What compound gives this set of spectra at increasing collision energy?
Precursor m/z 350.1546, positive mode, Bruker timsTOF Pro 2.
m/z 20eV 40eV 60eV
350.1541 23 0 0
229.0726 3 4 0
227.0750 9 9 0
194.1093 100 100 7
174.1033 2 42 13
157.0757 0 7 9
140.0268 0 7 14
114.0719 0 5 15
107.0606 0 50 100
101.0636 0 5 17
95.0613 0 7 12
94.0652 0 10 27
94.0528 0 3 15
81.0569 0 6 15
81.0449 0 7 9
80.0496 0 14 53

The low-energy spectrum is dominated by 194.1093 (C10H13FN3+), the high-energy spectrum by 107.0606 (C6H7N2+).
ADDUCT	[M+H]+
FORMULA	C17H21ClFN5
SMILES	CN(Cc1ccc(Cl)cn1)CC1CC(F)CN1Cc1ncccn1
